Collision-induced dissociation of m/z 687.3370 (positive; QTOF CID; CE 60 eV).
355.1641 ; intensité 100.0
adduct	[2M+Na]+
neutral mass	332.1736
formula	C18H24N2O4
